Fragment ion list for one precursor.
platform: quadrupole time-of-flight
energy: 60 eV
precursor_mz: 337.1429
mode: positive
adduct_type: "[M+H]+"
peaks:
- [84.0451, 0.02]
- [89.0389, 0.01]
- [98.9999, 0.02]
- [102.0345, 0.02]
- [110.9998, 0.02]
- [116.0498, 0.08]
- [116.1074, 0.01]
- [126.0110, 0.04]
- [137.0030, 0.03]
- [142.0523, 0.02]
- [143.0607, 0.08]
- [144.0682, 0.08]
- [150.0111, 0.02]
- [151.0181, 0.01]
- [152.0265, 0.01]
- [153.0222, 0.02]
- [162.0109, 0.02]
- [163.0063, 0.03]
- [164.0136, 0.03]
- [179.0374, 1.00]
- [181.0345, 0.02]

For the [M+H]+ case the neutral comes to 337.1429 - 1.0073 = 336.1356 Da.
Mass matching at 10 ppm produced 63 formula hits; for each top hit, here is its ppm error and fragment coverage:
C16H21ClN4O2 +1.0 ppm, 94%
C15H21N4O3P +1.5 ppm, 95%
C14H17FN6O3 +3.0 ppm, 95%
C14H20N6O2S -3.6 ppm, 94%
Fragments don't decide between C16H21ClN4O2 and C15H21N4O3P here. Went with C16H21ClN4O2 (+1.0 ppm, RDBE 8).
Taking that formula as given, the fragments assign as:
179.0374 C9H8ClN2+, loss of C7H14N2O2
144.0682 C9H8N2+, loss of C7H14ClN2O2
143.0607 C9H7N2+, loss of C7H15ClN2O2
116.0498 C8H6N+, loss of C8H16ClN3O2
Matched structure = N-[(7-chloro-1-methyl-1H-1,3-benzodiazol-2-yl)methyl]-3-methyl-1,4-oxazepane-4-carboxamide, C16H21ClN4O2, c12cccc(Cl)c1n(C)c(CNC(=O)N1CCCOCC1C)n2
